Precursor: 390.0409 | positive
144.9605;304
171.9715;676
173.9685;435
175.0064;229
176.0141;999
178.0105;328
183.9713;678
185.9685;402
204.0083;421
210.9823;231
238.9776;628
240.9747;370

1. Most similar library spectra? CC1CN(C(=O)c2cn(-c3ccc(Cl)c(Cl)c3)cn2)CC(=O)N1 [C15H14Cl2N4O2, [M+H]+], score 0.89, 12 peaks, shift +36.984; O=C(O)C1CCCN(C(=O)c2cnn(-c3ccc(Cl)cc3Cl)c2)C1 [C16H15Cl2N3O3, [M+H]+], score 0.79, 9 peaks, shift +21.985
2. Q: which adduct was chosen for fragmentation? [M+H]+
3. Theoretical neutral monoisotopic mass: 389.0334
4. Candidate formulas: C18H13Cl2N3O3 (+0.6 ppm), C11H17FNO9PS (-2.4 ppm), C13H13Cl2F4N3O2 (+3.9 ppm); 195 CHNOPSFCl formulas within 10 ppm
5. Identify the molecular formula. C18H13Cl2N3O3
6. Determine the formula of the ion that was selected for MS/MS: C18H14Cl2N3O3+
7. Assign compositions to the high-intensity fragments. 238.9776 C10H5Cl2N2O+, 210.9823 C9H5Cl2N2+, 144.9605 C6H3Cl2+
8. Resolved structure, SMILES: O=C(NC(C(=O)O)c1ccccc1)c1cnn(-c2ccc(Cl)cc2Cl)c1
9. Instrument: Bruker timsTOF Pro 2
10. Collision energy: 60 eV
11. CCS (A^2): 193.5
